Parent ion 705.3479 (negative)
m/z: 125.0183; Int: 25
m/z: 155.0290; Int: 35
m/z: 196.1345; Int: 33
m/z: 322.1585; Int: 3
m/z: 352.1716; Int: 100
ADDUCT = [2M-H]-
FORMULA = C17H27N3O3S
PRECURSOR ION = C34H53N6O6S2-
SMILES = CC1CC(C)(C)CC(CO)(NC(=O)Nc2nc3c(s2)COCC3)C1
INSTRUMENT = Bruker timsTOF Pro 2
COLLISION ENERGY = stepped 20/40/60 eV
CCS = 259.7
